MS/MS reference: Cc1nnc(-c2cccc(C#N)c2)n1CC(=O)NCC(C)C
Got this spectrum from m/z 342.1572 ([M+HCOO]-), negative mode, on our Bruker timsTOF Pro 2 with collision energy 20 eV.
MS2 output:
155.0642 [4]
182.0596 [6]
182.0675 [4]
197.0836 [100]
296.1519 [89]
Collision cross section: 190.4
